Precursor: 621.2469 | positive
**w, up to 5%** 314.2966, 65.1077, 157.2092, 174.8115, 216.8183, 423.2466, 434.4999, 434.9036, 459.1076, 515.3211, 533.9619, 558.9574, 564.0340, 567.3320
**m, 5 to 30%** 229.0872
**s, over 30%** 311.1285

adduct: [2M+H]+
formula: C14H19ClN4O2
instrument: Bruker timsTOF Pro 2
collision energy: 40 eV
ccs: 226.4
